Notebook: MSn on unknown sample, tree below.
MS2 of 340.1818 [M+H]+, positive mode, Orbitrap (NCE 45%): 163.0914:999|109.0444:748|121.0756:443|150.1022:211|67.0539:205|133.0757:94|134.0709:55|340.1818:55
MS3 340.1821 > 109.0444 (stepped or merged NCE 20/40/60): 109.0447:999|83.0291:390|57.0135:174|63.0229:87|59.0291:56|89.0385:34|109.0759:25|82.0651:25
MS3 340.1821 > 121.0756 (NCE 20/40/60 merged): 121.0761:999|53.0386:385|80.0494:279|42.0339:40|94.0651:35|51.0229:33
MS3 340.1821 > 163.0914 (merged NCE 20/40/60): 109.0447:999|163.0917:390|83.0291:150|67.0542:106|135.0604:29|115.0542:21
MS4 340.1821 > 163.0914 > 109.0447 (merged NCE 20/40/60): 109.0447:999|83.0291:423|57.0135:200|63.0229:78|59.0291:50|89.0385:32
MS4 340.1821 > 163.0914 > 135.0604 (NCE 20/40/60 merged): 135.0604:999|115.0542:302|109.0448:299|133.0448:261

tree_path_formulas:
C20H23FN3O+ -(C13H17N3O)-> C7H6F+
C20H23FN3O+ -(C13H14FNO)-> C7H9N2+
C20H23FN3O+ -(C9H11N3O)-> C11H12F+ -(C4H6)-> C7H6F+
C20H23FN3O+ -(C9H11N3O)-> C11H12F+ -(C2H4)-> C9H8F+
Which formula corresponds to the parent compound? C20H22FN3O. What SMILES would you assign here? Cc1ncc2c(n1)CCN(C(=O)C1(c3cccc(F)c3)CCCC1)C2.
